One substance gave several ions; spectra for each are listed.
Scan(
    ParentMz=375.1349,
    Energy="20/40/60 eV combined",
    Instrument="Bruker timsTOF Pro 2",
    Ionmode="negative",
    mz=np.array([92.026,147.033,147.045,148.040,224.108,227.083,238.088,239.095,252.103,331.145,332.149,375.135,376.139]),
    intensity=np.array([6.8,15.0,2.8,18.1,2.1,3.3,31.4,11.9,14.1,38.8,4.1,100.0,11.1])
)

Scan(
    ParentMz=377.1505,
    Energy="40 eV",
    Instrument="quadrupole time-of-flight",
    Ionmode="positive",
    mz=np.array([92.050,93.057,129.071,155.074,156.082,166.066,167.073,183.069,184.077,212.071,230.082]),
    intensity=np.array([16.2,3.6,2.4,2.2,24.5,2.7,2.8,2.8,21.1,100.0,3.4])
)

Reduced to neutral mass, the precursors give 376.1422 from 375.1349 as [M-H]-, 376.1432 from 377.1505 as [M+H]+.
Best-fit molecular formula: C22H20N2O4. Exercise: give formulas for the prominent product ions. from the [M+H]+ precursor, 212.071 C13H10NO2+, 184.077 C12H10NO+, 156.082 C11H10N+, 93.057 C6H7N+, 92.050 C6H6N+. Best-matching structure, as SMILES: O=C(NC(Cc1ccccc1)C(=O)O)c1cccc(OCc2cccnc2)c1.
